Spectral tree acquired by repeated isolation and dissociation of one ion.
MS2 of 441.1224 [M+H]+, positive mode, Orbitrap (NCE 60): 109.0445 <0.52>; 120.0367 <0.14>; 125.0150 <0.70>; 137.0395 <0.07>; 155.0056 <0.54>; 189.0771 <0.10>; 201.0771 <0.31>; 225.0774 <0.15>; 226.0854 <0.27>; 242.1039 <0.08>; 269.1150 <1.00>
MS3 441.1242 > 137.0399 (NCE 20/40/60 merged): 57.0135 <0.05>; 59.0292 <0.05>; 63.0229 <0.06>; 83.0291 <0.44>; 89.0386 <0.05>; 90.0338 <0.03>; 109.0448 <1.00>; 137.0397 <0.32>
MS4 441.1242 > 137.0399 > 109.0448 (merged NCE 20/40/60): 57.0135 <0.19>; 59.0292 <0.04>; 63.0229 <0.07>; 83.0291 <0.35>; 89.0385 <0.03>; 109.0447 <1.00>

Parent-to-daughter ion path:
C21H19ClFN6O2+ -(C13H13ClN6O)-> C8H6FO+ -(CO)-> C7H6F+
FORMULA	C21H18ClFN6O2
CLASS	Organoheterocyclic compounds > Diazines > Pyrimidines and pyrimidine derivatives
SMILES	Cn1nccc1Nc1nccc(-c2ccn(C(CO)c3ccc(Cl)c(F)c3)c(=O)c2)n1
NAME	Ravoxertinib
